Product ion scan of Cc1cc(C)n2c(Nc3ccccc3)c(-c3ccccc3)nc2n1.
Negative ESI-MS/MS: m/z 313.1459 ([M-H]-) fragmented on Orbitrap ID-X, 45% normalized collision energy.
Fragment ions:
+++, > 30 %: 210.103 132.056 313.145 133.064 236.105
++, 5–30 %: 117.045
